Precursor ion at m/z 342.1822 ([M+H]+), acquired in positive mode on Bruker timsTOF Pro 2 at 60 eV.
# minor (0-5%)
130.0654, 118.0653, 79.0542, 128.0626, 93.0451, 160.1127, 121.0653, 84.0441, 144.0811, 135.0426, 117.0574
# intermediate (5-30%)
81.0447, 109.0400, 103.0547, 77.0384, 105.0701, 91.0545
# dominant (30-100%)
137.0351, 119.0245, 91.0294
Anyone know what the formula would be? C19H23N3O3. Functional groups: urea; benzene ring; pyridine; morpholine. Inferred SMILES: CCOc1ncccc1NC(=O)N1CC(C)OC(c2ccccc2)C1.
